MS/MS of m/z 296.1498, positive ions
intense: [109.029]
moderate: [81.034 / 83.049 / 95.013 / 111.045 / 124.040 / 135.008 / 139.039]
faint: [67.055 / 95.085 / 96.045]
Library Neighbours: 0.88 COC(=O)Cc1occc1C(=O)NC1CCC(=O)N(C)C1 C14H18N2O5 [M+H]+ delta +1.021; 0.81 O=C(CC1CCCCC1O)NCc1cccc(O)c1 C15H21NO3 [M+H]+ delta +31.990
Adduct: [M+H]+
Candidate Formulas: C15H21NO5 (+1.9 ppm), C8H18F5N5O (-2.1 ppm), C16H22FNOS (+6.5 ppm), C13H18FN5O2 (-6.5 ppm); 18 CHNOPSFCl formulas within 10 ppm
Formula: C15H21NO5
Smiles: COC(=O)Cc1occc1C(=O)NC1CCCCC1CO
Instrument: Bruker timsTOF Pro 2
Collision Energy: 60 eV
Ccs: 167.5
